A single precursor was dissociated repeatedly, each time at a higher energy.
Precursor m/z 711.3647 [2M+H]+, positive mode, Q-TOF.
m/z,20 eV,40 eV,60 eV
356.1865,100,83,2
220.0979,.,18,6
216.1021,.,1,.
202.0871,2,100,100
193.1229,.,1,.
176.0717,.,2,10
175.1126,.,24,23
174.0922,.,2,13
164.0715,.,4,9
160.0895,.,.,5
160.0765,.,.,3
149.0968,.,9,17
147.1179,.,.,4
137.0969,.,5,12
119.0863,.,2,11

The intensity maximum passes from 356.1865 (C21H26NO4+) at low energy to 202.0871 (C12H12NO2+) at high energy.
1. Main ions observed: 356.1865 C21H26NO4+, 220.0979 C12H14NO3+, 202.0871 C12H12NO2+, 175.1126 C12H15O+, 174.0922 C11H12NO+, 149.0968 C10H13O+, 137.0969 C9H13O+, 119.0863 C9H11+
2. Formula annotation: C21H25NO4
3. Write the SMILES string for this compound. c1(OCC(O)COc2c(C)ccc(C)c2C)ccc2c(c1)NC(=O)CC2
